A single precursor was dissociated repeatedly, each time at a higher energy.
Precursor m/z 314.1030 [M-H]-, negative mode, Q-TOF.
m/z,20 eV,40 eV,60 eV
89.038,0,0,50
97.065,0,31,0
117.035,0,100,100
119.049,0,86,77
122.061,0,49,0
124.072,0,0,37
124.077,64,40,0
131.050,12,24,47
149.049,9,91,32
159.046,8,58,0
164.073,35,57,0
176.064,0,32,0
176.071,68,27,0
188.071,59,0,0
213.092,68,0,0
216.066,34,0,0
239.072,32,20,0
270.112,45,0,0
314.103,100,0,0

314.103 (C17H16NO5-) dominates at low energy and 117.035 (C8H5O-) at high energy.
Fragments: 270.112 C16H16NO3-, 239.072 C15H11O3-, 188.071 C11H10NO2-, 176.071 C10H10NO2-, 164.073 C9H10NO2-, 159.046 C10H7O2-, 149.049 C8H7NO2-, 131.050 C9H7O-
Formula: C17H17NO5
Smiles: OC(=O)c1cc(CN(C)C(=O)C2Cc3ccccc3O2)oc1C
